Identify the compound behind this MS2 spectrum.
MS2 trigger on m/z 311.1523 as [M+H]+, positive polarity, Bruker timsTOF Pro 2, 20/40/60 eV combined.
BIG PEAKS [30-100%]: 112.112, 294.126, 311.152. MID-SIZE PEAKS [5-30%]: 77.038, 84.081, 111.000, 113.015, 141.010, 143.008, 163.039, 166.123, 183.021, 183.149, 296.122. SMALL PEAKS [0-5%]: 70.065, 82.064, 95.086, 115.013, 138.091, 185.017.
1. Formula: C16H23ClN2O2
2. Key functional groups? amide, primary amine, benzene ring, piperidine, aryl chloride
3. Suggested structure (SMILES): c1cccc(OCCC(=O)N2CCCC(C(C)N)C2)c1Cl
